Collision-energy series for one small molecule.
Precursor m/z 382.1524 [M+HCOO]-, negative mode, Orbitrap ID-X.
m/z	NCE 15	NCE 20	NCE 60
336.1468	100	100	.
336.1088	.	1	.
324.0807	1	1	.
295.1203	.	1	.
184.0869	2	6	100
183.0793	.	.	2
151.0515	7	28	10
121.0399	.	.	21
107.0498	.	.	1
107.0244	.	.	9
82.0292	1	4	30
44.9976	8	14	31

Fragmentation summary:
336.1468 C18H18N5O2-; 151.0515 C7H7N2O2-; 82.0292 C4H4NO-
MolecularFormula:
C18H19N5O2
Structure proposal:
Cc1oncc1C(=O)NCCn1nc(-c2ccccn2)cc1C1CC1
